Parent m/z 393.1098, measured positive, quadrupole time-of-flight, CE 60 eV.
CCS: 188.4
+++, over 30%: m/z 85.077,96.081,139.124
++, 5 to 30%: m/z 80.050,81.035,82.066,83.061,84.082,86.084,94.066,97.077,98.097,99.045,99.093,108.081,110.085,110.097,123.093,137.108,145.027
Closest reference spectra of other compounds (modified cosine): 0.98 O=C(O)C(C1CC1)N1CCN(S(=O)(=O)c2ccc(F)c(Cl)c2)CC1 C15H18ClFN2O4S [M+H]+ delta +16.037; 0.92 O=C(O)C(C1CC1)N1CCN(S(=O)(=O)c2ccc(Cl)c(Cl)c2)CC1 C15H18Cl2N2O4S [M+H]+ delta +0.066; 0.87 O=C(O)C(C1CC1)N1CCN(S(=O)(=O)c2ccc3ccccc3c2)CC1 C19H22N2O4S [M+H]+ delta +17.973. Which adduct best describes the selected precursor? [M+H]+. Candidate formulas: C16H19F3N2O4S (+1.9 ppm), C26H16O4 (-6.0 ppm), C11H24Cl2FN6O2P (-8.7 ppm); 183 CHNOPSFCl formulas within 10 ppm. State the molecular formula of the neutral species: C16H19F3N2O4S. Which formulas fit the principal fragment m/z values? 139.124 C8H15N2+, 110.097 C7H12N+, 96.081 C6H10N+, 85.077 C4H9N2+, 83.061 C4H7N2+. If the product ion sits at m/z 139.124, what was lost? C8H5F3O4S. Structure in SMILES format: O=C(O)C(C1CC1)N1CCN(S(=O)(=O)c2cccc(C(F)(F)F)c2)CC1.
